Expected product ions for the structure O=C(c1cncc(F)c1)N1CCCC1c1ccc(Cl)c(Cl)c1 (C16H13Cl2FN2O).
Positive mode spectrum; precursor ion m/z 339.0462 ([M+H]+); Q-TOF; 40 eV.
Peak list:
abundant [>30%] at m/z 126.035,214.019.
less abundant [5-30%] at m/z 98.041,97.033.
low abundance [<5%] at m/z 124.020,164.039,162.024,153.046,96.025,74.041.
Ion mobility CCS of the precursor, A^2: 172.8
